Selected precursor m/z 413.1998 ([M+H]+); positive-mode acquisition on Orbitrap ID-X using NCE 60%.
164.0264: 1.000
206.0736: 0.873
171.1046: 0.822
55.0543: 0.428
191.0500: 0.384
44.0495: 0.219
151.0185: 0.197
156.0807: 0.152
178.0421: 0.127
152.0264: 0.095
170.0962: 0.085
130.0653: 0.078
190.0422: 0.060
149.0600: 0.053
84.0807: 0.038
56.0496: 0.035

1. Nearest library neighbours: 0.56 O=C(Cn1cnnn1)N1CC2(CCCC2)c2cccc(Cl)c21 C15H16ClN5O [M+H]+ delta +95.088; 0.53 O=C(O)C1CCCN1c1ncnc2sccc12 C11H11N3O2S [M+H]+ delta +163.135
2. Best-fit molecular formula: C24H29ClN2O2
3. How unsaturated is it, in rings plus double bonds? 11
4. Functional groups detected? secondary amine, benzene ring, indole, aryl chloride
5. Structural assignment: CC(C)(Cc1c[nH]c2ccc(Cl)cc12)NCCOc1ccccc1OCC1CC1
